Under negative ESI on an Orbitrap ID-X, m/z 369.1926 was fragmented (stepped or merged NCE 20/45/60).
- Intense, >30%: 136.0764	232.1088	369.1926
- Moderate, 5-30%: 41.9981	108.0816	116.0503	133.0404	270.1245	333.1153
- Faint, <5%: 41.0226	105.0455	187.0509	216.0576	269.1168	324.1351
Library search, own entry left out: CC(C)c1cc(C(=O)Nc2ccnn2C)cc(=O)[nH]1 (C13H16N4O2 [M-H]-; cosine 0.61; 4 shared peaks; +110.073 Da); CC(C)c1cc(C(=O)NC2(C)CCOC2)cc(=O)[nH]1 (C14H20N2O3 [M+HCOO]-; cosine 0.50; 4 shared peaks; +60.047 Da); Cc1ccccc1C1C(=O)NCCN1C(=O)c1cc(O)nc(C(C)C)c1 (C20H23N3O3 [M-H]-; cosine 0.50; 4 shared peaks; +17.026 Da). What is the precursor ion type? [M-H]-. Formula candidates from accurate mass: C18H28F2N4S (-1.1 ppm), C20H26N4O3 (-1.7 ppm), C20H29ClF2N2 (+3.1 ppm), C15H29F3N4OS (-4.2 ppm); 29 CHNOPSFCl formulas within 5 ppm. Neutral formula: C20H26N4O3. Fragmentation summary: 232.1088 C12H14N3O2-; 136.0764 C8H10NO-; 133.0404 C7H5N2O-. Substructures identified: amide; tertiary amine; benzene ring; pyridine. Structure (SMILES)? CC(C)c1cc(C(=O)Nc2ccc(NC(=O)CCN(C)C)cc2)cc(=O)[nH]1.
